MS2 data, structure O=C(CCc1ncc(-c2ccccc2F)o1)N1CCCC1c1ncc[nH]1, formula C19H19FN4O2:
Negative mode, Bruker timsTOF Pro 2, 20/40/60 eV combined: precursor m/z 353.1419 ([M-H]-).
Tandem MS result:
107.0619/26
119.0611/24
136.0877/77
170.0612/14
210.0678/18
213.0671/38
333.1358/21
353.1421/100
CCS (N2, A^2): 181.9
